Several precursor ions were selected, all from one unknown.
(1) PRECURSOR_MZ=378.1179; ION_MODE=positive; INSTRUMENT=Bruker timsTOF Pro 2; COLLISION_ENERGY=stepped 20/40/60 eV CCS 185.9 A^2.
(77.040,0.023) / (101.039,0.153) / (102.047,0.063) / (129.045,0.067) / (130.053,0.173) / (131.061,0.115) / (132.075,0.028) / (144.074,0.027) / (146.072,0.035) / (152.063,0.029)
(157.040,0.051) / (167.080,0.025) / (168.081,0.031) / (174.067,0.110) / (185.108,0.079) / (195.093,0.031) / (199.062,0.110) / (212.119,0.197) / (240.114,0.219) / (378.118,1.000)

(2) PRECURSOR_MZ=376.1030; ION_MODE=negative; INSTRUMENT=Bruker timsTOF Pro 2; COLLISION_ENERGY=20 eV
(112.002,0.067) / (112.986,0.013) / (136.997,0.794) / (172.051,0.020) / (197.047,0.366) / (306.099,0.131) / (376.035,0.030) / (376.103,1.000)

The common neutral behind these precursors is 377.1106 from 378.1179 as [M+H]+; 377.1103 from 376.1030 as [M-H]-.
Question: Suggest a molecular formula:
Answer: C17H14F3N5O2
Question: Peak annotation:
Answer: from the [M-H]- precursor, 306.099 C16H12N5O2-; 136.997 C3F3N2O-
Question: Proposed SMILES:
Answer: O=C(NC1(c2noc(C(F)(F)F)n2)CCCC1)c1cnnc2ccccc12
